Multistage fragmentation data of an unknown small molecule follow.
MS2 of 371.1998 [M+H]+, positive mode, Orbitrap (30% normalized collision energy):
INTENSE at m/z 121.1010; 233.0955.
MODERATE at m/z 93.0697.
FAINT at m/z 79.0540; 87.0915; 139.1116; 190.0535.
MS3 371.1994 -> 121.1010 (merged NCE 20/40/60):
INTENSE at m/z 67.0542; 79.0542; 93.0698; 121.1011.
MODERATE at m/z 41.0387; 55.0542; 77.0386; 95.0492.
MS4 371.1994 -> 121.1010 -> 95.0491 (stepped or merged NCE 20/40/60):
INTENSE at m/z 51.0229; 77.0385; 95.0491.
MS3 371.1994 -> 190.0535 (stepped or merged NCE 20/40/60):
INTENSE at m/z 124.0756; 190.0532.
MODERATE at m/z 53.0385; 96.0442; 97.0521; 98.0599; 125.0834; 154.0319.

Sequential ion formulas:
C18H31N2O4S+ -(C9H18N2O4S)-> C9H13+
C18H31N2O4S+ -(C11H19NO)-> C7H12NO3S+
1. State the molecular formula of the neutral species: C18H30N2O4S
2. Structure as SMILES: O=C(CCC1CCCCC1)N1CCN(C(=O)C2CCS(=O)(=O)C2)CC1
